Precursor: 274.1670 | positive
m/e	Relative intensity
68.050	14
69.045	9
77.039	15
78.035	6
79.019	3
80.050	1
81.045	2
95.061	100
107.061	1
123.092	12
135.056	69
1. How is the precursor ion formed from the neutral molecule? [M+H]+
2. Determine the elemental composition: C14H19N5O
3. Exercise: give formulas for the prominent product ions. 135.056 C7H7N2O+, 123.092 C7H11N2+, 95.061 C5H7N2+, 78.035 C5H4N+, 69.045 C3H5N2+
4. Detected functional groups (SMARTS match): amide; pyrazole
5. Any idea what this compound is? N-[1-(1-ethyl-1H-pyrazol-4-yl)ethyl]-4H,5H,6H-pyrrolo[1,2-b]pyrazole-2-carboxamide
6. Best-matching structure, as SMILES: CCn1cc(C(C)NC(=O)c2cc3n(n2)CCC3)cn1
7. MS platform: Bruker timsTOF Pro 2
8. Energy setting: 60 eV
9. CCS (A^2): 174.2
